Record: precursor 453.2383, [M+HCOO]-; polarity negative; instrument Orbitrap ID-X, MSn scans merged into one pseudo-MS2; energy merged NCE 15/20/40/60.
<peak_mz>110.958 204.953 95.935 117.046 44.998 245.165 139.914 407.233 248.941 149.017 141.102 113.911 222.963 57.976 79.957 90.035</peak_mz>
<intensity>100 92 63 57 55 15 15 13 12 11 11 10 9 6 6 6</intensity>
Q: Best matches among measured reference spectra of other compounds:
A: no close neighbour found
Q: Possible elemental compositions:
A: C25H35ClF2 (+1.4 ppm), C18H37FN4OS2 (+2.0 ppm), C25H32N2O3 (-2.9 ppm); 29 CHNOPSFCl formulas within 5 ppm
Q: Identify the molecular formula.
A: C25H32N2O3
Q: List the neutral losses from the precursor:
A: CH2O2 (formic acid from the adduct) to 407.233
Q: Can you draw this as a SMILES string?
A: COc1ccc(CCC(=O)N2CCCC(C)(C(=O)NCc3ccccc3C)C2)cc1
Q: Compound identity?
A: 1-[3-(4-METHOXYPHENYL)PROPANOYL]-3-METHYL-N-[(2-METHYLPHENYL)METHYL]PIPERIDINE-3-CARBOXAMIDE
